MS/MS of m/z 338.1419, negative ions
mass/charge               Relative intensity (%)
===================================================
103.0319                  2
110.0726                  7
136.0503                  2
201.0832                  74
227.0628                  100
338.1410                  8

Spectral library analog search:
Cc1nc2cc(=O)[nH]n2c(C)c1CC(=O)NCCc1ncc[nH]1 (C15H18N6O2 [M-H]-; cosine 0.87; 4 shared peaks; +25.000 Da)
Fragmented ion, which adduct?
[M-H]-
Neutral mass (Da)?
339.1495
Molecular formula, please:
C18H18FN5O
Structural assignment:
c1cccc(C(NC(=O)Nc2cn(C)nc2C)c2cccc(F)c2)n1
MS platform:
Bruker timsTOF Pro 2
Collision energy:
20 eV
CCS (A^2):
184.7
